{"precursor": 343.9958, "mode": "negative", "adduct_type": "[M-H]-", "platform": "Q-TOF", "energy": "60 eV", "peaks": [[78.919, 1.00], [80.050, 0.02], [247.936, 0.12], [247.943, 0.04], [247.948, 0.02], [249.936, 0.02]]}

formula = C13H16BrNO3S
fragments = 78.919 Br-
smiles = Cc1cc(Br)ccc1S(=O)(=O)NC1C=CC(CO)C1
